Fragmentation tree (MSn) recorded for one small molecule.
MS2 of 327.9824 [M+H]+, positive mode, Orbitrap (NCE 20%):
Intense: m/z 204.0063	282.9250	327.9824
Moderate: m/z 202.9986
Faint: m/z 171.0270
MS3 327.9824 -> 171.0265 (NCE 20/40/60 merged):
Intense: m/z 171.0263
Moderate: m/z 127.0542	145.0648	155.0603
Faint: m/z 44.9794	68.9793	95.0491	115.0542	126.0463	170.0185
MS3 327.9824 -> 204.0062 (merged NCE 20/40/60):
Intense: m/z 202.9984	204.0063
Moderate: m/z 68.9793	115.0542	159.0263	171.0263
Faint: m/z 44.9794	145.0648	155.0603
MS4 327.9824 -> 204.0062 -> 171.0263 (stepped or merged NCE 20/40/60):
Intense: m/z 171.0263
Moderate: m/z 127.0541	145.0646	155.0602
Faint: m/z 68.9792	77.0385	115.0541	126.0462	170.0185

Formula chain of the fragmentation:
C13H15BrNS2+ -(C2H7BrN)-> C11H8S2+ -(HS)-> C11H7S+
Question: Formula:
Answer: C13H14BrNS2
Question: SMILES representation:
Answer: CN(C)Cc1ccccc1Sc1ccc(Br)s1
